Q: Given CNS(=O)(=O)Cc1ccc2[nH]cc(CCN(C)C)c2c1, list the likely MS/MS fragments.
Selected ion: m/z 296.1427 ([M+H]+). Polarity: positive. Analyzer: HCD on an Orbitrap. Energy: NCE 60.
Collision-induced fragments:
42.0338 2 C2H4N+
58.0650 100 C3H8N+
156.0809 13 C11H10N+
157.0888 27 C11H11N+
158.0966 3 C11H12N+
